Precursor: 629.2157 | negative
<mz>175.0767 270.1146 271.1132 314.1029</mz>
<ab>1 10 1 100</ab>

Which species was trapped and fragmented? [2M-H]-
What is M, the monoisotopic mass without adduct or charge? 315.1107
Provide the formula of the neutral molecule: C17H17NO5
Elemental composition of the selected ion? C34H33N2O10-
What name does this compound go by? 5-{[(5,6-dimethyl-2,3-dihydro-1-benzofuran-2-yl)formamido]methyl}furan-2-carboxylic acid
Structure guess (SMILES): c1(C(=O)O)ccc(CNC(=O)C2Cc3cc(C)c(C)cc3O2)o1
Instrument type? Bruker timsTOF Pro 2
Collision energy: 20 eV
Collision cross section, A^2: 240.1
